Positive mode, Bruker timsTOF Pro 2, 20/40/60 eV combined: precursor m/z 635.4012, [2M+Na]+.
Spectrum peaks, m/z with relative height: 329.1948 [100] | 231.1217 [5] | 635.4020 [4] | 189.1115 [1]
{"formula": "C16H26N4O2", "fragments": "329.1948 C16H26N4NaO2+; 231.1217 C10H16N4NaO+", "groups": "amide; alcohol; piperidine", "smiles": "Cc1nc(C2CCCCN2C(=O)CC2(O)CCCCC2)n[nH]1"}
